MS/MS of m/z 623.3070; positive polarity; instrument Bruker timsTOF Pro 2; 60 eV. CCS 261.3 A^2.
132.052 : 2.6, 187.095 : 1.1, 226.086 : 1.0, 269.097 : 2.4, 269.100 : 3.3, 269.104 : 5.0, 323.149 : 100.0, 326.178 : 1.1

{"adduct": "[2M+Na]+", "neutral_mass": "300.1586", "formula": "C16H20N4O2", "fragments": "323.149 C16H20N4NaO2+, 269.104 C14H13N4O2+, 269.100 C12H14N4NaO2+", "smiles": "Cn1cnnc1CCNC(=O)c1ccc(OCC2CC2)cc1"}
